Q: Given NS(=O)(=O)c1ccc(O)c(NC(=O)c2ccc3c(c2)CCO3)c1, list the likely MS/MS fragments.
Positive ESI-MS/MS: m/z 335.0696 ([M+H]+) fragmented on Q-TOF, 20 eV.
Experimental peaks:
147.045 100 (C9H7O2+) / 153.997 4 (C6H4NO2S+) / 300.032 6 (C15H10NO4S+) / 318.044 6 (C15H12NO5S+)
CCS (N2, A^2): 181.5
